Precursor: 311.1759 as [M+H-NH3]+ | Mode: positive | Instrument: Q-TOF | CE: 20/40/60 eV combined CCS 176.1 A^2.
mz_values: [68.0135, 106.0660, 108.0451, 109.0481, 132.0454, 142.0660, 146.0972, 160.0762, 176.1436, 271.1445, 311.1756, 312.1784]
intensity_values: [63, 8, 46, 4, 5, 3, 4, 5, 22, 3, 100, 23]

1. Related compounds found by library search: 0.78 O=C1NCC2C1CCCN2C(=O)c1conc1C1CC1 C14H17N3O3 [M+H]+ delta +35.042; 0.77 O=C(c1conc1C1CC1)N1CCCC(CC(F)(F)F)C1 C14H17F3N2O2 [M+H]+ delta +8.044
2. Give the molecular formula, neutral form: C19H25N3O2
3. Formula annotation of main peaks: 271.1445 C16H19N2O2+, 176.1436 C12H18N+, 146.0972 C10H12N+, 142.0660 C10H8N+, 132.0454 C8H6NO+, 108.0451 C6H6NO+, 106.0660 C7H8N+, 68.0135 C3H2NO+
4. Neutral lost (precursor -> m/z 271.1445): C3H4
5. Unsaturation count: 9
6. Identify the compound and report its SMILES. CCC1(CC)CN(C(=O)c2cc(C(C)(C)N)no2)c2ccccc21
